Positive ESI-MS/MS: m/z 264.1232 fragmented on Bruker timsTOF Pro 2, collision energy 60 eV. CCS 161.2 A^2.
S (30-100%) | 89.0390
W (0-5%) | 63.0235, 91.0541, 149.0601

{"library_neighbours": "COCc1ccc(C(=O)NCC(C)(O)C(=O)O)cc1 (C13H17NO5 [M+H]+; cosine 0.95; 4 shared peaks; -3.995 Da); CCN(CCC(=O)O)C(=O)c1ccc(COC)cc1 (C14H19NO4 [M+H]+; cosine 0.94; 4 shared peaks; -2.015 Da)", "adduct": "[M+H]+", "candidate_formulas": "C14H17NO4 (+0.6 ppm), C15H13N5 (-4.5 ppm), C9H17F4NO3 (+5.6 ppm), C12H14FN5O (-8.8 ppm), C12H16F3NO2 (+9.9 ppm); 15 CHNOPSFCl formulas within 10 ppm", "formula": "C14H17NO4", "fragments": "89.0390 C7H5+", "diagnostic_ions": "91.0541 = benzyl/tropylium", "groups": "carboxylic acid, amide, methoxy, benzene ring, pyrrolidine", "smiles": "COCc1ccc(C(=O)N2CCCC2C(=O)O)cc1"}
